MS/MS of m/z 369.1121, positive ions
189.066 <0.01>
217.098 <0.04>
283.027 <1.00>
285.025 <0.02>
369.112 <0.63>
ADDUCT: [M+H]+
FORMULA: C19H17ClN4O2
FRAGMENTS: 283.027 C15H8ClN2O2+
SMILES: NC1CCN(C(=O)c2ccccc2-c2nc(-c3cccc(Cl)c3)no2)C1
INSTRUMENT: Bruker timsTOF Pro 2
COLLISION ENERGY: 20 eV
CCS: 183.5
